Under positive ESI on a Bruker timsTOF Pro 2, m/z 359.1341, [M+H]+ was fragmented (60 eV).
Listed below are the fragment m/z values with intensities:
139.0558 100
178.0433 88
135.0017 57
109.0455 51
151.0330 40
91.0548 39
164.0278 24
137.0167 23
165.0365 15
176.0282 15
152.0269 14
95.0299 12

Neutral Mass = 358.1264
Precursor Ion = C18H20FN4OS+
Diagnostic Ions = 109.0455 = fluorobenzyl; 91.0548 = benzyl/tropylium
Formula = C18H19FN4OS
Smiles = OCc1ccc(F)c(CN2CCN(c3ncnc4sccc34)CC2)c1
